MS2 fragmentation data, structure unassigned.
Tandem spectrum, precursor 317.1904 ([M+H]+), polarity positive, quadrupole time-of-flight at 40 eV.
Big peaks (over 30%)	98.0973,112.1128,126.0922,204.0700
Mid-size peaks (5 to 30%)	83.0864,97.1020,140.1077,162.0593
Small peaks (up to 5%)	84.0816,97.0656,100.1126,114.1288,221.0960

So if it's [M+H]+, the molecule itself is 317.1904 - 1.0073 = 316.1831 Da.
Formula: C15H28N2O3S, +3.4 ppm, RDBE 3 (one of 22 candidates at 10 ppm).
Fragment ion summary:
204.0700 C8H14NO3S+, loss of C7H15N
140.1077 C8H14NO+, loss of C7H15NO2S
126.0922 C7H12NO+, loss of C8H17NO2S
112.1128 C7H14N+, loss of C8H15NO3S
98.0973 C6H12N+, loss of C9H17NO3S
Compound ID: N-(4-methylcyclohexyl)-2-(4-methylpiperidin-1-yl)-2-oxoethane-1-sulfonamide; molecular formula C15H28N2O3S; SMILES C(C(=O)N1CCC(C)CC1)S(=O)(=O)NC1CCC(C)CC1
